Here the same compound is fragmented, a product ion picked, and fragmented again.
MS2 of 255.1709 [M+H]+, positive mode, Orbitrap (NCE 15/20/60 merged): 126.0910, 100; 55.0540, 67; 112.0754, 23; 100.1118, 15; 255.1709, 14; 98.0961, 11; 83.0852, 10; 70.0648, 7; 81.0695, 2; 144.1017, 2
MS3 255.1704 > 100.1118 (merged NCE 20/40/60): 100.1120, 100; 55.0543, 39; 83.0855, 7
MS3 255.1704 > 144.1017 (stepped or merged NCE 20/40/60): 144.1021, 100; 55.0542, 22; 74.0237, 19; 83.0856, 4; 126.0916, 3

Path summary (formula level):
C13H23N2O3+ -(C7H9NO3)-> C6H14N+
Question: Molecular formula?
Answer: C13H22N2O3
Question: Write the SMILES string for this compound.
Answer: O=C(N1CCCCC1C)N(CCC(=O)O)C1CC1
